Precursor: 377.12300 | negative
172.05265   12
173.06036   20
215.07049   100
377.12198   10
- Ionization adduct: [M-H]-
- Write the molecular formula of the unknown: C19H22O8
- Determine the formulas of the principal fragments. 215.07049 C13H11O3-, 173.06036 C11H9O2-, 172.05265 C11H8O2-
- In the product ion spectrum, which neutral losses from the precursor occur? C6H10O5 (an anhydrohexose) to 215.07049
- Molecule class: Organic oxygen compounds > Organooxygen compounds > Carbohydrates and carbohydrate conjugates
- Report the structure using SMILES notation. CC(=O)c1c(C)cc2cccc(O)c2c1OC1OC(CO)C(O)C(O)C1O
- MS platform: Orbitrap ID-X
- Energy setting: NCE 15/20/60 merged
